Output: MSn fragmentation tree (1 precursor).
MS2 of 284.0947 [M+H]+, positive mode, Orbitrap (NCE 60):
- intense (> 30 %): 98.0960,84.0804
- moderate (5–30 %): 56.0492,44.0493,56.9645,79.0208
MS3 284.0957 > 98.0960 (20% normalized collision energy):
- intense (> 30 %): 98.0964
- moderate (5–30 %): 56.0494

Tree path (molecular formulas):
C13H18NO4S+ -(C7H6O4S)-> C6H12N+
Formula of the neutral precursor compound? C13H17NO4S
Write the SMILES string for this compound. CC1CCN(S(=O)(=O)c2ccc(C(=O)O)cc2)CC1
